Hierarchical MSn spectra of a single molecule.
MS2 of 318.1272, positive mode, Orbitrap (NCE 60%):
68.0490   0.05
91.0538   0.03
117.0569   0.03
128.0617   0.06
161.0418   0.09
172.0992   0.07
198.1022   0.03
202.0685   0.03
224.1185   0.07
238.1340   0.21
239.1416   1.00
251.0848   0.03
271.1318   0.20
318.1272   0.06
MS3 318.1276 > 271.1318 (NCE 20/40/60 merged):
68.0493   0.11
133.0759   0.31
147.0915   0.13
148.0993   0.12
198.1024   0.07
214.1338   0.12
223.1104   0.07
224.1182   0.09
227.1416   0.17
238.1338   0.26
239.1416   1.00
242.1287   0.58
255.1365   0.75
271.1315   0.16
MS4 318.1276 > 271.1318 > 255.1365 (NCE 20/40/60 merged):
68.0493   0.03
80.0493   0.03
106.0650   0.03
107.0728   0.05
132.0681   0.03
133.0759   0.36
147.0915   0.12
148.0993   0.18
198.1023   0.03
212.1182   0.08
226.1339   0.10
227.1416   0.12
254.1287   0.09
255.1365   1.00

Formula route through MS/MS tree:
C16H20N3O2S+ -(CH3S)-> C15H17N3O2+ -(O)-> C15H17N3O+
What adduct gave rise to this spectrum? [M+H]+. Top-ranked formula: C16H19N3O2S. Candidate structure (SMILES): c1(S(C)(=O)=O)ccc(Nc2cc(CC)nc(C3CC3)n2)cc1.
